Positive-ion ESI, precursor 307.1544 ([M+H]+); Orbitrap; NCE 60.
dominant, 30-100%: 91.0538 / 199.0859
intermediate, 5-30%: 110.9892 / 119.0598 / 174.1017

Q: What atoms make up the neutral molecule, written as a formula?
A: C18H18N4O
Q: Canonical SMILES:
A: c1(Nn2c(C(C)=O)nnc2-c2ccc(C)cc2)ccc(C)cc1
